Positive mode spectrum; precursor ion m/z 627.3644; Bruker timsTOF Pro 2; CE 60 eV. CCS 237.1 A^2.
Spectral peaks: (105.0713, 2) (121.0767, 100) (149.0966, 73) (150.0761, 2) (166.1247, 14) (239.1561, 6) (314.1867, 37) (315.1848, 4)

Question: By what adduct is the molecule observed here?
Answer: [2M+H]+
Question: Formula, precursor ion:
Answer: C36H47N6O4+
Question: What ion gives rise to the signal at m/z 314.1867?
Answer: C18H24N3O2+
Question: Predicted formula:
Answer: C18H23N3O2
Question: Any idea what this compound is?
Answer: N-[2-(4-hydroxy-3,5-dimethylphenyl)ethyl]-4,5,6,7-tetrahydro-1H-indazole-4-carboxamide
Question: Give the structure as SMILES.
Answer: Cc1cc(CCNC(=O)C2CCCc3[nH]ncc32)cc(C)c1O
